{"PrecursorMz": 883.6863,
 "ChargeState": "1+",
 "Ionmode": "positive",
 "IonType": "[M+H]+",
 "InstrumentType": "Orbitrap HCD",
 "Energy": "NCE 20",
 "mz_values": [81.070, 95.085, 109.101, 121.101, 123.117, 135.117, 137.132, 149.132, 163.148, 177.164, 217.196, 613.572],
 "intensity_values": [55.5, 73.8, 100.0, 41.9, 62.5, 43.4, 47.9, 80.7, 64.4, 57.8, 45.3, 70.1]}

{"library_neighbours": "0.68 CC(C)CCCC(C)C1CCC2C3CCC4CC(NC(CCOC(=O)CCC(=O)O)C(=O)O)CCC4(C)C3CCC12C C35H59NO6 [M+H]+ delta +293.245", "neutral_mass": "882.6796", "formula": "C51H94O11", "precursor_ion": "C51H95O11+", "smiles": "CC(C)=CCCC(C)(O)CCCC(C)(O)CCCC(C)(O)CCCC(C)(O)CCCC(C)(O)CCCC(C)=CCCC(C)=CCCC(C)=CCOC1OC(CO)C(O)C(O)C1O"}
